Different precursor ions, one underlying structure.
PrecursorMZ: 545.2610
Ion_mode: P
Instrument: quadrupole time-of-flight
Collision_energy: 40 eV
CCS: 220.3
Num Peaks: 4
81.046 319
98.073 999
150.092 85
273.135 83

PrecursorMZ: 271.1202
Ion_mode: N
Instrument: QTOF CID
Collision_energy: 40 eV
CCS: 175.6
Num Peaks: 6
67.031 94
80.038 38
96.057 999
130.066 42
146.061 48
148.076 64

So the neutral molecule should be 272.1269 from 545.2610 as [2M+H]+; 272.1275 from 271.1202 as [M-H]-.
Question: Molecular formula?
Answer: C14H16N4O2
Question: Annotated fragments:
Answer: from the [M-H]- precursor, 148.076 C9H10NO-; 146.061 C9H8NO-; 130.066 C9H8N-; 96.057 C4H6N3-; 67.031 C3H3N2-
Question: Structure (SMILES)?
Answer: O=C(NCc1cc[nH]n1)NC1c2ccccc2CC1O
Question: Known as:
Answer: 3-[(1R,2S)-2-hydroxy-2,3-dihydro-1H-inden-1-yl]-1-[(1H-pyrazol-3-yl)methyl]urea
